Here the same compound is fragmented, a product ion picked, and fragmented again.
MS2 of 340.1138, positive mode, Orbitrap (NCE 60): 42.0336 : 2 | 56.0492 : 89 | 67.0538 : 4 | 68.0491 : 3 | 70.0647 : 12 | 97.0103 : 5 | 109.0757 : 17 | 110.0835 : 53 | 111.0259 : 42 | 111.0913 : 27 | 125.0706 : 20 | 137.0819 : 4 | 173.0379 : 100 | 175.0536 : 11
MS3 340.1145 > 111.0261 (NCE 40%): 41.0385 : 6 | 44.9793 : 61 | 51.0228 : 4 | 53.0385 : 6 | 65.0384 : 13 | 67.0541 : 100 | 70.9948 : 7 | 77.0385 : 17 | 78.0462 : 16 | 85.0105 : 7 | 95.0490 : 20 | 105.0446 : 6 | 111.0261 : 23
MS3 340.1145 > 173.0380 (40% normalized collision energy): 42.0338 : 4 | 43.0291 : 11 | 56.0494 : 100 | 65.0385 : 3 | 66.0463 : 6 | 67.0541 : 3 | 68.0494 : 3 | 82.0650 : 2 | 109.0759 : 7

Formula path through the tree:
C15H22N3O2S2+ -(C9H15N3O2S)-> C6H7S+
C15H22N3O2S2+ -(C9H13NS)-> C6H9N2O2S+
Name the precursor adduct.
[M+H]+
Which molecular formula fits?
C15H21N3O2S2
Canonical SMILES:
Cc1nn(C)c(C)c1S(=O)(=O)N(CCc1cccs1)C1CC1
